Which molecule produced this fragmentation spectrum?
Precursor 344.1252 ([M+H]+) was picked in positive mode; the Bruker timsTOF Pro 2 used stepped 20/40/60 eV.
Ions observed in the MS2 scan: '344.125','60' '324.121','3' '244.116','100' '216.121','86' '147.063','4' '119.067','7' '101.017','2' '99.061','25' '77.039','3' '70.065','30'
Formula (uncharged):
C15H19F2N3O2S
Which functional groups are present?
amide, pyrrolidine, thiazole
Structure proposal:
O=C(Nc1nccs1)C1CCCN1C(=O)C1CCC(F)(F)CC1
